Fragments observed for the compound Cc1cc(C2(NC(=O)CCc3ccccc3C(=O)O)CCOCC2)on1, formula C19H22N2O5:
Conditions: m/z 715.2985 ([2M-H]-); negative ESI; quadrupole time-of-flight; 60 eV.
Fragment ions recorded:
**high, > 30 %** 200.1082 [C13H14NO-],313.1564 [C18H21N2O3-],357.1465 [C19H21N2O5-]
**mid, 5–30 %** 131.0497 [C9H7O-],148.0765 [C9H10NO-],230.1188 [C14H16NO2-]
Ion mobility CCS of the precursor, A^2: 258.6
